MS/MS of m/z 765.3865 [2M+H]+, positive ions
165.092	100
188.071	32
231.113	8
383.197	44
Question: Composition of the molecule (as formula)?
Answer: C22H26N2O4
Question: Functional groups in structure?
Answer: amide; lactam; methoxy; benzene ring
Question: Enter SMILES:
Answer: COc1cc(C)c(CN(C)C(=O)c2ccc3c(c2)CCCC(=O)N3)cc1OC
Question: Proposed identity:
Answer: N-[(4,5-dimethoxy-2-methylphenyl)methyl]-N-methyl-2-oxo-2,3,4,5-tetrahydro-1H-1-benzazepine-7-carboxamide
Question: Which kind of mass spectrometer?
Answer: Bruker timsTOF Pro 2
Question: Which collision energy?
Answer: 20/40/60 eV combined
Question: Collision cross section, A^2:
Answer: 273.3
